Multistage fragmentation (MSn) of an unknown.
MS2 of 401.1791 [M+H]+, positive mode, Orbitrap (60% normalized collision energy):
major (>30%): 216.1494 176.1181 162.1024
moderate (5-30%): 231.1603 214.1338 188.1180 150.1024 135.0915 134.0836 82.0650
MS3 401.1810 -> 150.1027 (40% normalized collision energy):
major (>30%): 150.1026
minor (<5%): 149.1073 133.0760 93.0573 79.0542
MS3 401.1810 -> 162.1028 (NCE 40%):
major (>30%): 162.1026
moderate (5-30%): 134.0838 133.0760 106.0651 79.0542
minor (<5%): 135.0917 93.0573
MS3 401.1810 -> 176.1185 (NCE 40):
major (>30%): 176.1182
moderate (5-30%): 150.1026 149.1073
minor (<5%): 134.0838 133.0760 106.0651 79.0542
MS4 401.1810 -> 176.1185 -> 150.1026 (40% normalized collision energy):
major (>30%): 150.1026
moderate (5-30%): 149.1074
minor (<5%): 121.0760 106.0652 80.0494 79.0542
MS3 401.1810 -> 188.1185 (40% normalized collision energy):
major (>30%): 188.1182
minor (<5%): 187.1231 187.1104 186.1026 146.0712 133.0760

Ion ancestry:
C21H26FN4OS+ -(C13H14FNOS)-> C8H12N3+
C21H26FN4OS+ -(C12H14FNOS)-> C9H12N3+
C21H26FN4OS+ -(C11H12FNOS)-> C10H14N3+ -(C2H2)-> C8H12N3+
C21H26FN4OS+ -(C10H12FNOS)-> C11H14N3+
Suggest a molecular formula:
C21H25FN4OS
Best-matching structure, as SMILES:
n1nc(N2CCC(NC(=O)CSc3ccc(F)cc3)CC2)cc2c1CCCC2
